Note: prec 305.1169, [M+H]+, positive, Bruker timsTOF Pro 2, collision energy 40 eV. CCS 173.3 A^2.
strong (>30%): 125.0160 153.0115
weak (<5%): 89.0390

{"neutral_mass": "304.1091", "candidate_formulas": "C10H14F2N6O3 (+0.3 ppm), C7H19Cl2FN8 (+0.8 ppm), C15H17ClN4O (+1.8 ppm), C12H18ClFN4O2 (-2.0 ppm); 53 CHNOPSFCl formulas within 10 ppm", "formula": "C15H17ClN4O", "diagnostic_ions": "125.0160 = chlorobenzyl", "rdbe": "9", "name": "3-[1-(4-chloro-3-methylbenzoyl)pyrrolidin-3-yl]-5-methyl-1H-1,2,4-triazole", "smiles": "Cc1nc(C2CCN(C(=O)c3ccc(Cl)c(C)c3)C2)n[nH]1"}
